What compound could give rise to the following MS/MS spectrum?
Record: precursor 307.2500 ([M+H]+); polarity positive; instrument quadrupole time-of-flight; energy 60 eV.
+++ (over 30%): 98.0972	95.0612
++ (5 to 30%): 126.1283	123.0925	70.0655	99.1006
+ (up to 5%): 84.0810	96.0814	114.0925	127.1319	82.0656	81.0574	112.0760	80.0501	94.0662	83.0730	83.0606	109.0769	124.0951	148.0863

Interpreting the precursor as [M+H]+ gives M = 307.2500 - 1.0073, i.e. 306.2427 Da.
Within 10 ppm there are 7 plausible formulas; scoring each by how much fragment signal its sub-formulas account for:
C14H31FN4O2 -1.2 ppm, 90%
C17H30N4O +2.5 ppm, 94%
C15H35N2O2P -2.9 ppm, 71%
C10H27FN10 +7.5 ppm, 66%
C14H34N4OS -8.5 ppm, 63%
Given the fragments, C17H30N4O is the most plausible formula (+2.5 ppm; RDBE 5).
Reading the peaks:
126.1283 C8H16N+, loss of C9H15N3O
123.0925 C7H11N2+, loss of C10H20N2O
98.0972 C6H12N+, loss of C11H19N3O
96.0814 C6H10N+, loss of C11H21N3O
95.0612 C5H7N2+, loss of C12H24N2O
84.0810 C5H10N+, loss of C12H21N3O; tetrahydropyridinium (piperidine type)
70.0655 C4H8N+, loss of C13H23N3O
Substructures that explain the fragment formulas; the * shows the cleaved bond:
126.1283 *CCCN1CCCCC1
123.0925 *CC(*)(C)c1cnn(C)c1
98.0972 *CN1CCCCC1
96.0814 *CN1CCCCC1
Note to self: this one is Cn1cc(C2(C)CN(CCCN3CCCCC3)CCO2)cn1, C17H30N4O.
